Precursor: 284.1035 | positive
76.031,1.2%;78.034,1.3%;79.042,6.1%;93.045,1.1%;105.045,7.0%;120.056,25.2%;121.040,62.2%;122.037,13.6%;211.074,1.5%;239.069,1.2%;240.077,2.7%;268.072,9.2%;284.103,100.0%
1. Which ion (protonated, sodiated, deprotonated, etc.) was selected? [M+H]+
2. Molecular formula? C15H13N3O3
3. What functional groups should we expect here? methoxy; benzene ring; pyridine
4. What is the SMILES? COc1ccc(-c2nc(-c3ccncc3)no2)cc1OC
5. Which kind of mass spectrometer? Bruker timsTOF Pro 2
6. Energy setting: stepped 20/40/60 eV
7. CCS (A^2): 173.7
